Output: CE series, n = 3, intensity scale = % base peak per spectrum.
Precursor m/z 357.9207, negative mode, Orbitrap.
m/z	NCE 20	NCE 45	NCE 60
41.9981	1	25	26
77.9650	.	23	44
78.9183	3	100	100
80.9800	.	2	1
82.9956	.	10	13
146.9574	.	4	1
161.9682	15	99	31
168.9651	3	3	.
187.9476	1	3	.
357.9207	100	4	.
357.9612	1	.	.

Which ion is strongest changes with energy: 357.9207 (C12H9BrNO3S2-) at the low end, 78.9183 (Br-) at the high end.
Adduct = [M-H]-
Fragments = 161.9682 C4H4NO2S2-, 82.9956 C4H3S-, 78.9183 Br-, 77.9650 NO2S-, 41.9981 CNO-
Formula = C12H10BrNO3S2
Smiles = O=C(Cc1ccc(Br)cc1)NS(=O)(=O)c1cccs1
